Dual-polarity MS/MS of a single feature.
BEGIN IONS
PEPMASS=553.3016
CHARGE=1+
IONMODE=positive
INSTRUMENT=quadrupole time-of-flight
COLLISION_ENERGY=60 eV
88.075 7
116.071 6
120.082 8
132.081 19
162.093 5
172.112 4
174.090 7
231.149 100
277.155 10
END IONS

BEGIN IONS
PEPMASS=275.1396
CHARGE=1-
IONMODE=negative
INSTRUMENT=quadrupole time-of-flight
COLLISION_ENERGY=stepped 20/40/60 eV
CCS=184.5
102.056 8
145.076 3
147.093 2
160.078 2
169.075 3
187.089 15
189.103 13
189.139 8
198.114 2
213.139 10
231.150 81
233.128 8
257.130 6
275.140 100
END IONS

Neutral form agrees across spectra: 276.1472 from 553.3016 as [2M+H]+, 276.1469 from 275.1396 as [M-H]-.
1. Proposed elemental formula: C15H20N2O3
2. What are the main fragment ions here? from the [2M+H]+ precursor, 277.155 C15H21N2O3+, 231.149 C14H19N2O+, 174.090 C11H12NO+, 132.081 C9H10N+, 120.082 C8H10N+
3. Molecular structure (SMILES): CC(=O)Nc1cccc2c1CCN(C(CC)C(=O)O)C2
4. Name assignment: 2-(5-acetamido-1,2,3,4-tetrahydroisoquinolin-2-yl)butanoic acid
